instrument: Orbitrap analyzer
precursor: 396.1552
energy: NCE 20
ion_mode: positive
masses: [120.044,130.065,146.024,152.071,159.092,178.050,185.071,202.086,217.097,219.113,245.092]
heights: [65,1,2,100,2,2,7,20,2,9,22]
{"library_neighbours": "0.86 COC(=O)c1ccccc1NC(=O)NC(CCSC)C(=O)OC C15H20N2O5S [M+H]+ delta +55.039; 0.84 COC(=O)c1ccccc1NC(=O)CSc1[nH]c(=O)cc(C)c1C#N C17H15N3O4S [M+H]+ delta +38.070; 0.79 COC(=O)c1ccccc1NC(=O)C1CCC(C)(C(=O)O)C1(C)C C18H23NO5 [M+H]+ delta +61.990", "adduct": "[M+H]+", "formula": "C21H21N3O5", "diagnostic_ions": "159.092 = tryptophan immonium", "smiles": "COC(=O)c1ccccc1NC(=O)NC(Cc1c[nH]c2ccccc12)C(=O)OC"}
